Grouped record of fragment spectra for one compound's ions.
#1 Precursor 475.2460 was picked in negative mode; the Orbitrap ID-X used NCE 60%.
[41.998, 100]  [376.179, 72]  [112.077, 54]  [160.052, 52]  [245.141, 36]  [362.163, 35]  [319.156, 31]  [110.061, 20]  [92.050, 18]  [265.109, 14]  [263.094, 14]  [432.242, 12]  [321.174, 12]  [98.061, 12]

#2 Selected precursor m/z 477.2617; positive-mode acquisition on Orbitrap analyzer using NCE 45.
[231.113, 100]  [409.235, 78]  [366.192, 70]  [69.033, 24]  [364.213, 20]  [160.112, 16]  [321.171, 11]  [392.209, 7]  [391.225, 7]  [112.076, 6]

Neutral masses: 476.2533 from 475.2460 as [M-H]-; 476.2544 from 477.2617 as [M+H]+.
Elemental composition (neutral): C26H32N6O3. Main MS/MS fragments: from the [M+H]+ precursor, 409.235 C22H29N6O2+; 366.192 C20H24N5O2+; 364.213 C21H26N5O+; 231.113 C13H15N2O2+; 69.033 C4H5O+. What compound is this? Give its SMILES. NC(=O)C1CCCN(c2ccc(C(=O)Nc3ccc(N4CCN(C(=O)C5CC5)CC4)nc3)cc2)C1.
